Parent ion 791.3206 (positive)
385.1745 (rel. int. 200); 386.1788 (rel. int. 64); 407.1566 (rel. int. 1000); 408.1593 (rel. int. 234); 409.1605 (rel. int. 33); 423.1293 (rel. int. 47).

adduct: [2M+Na]+
formula: C19H23F3N2O3
precursor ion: C38H46F6N4NaO6+
instrument: Bruker timsTOF Pro 2
collision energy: 40 eV
ccs: 261.7
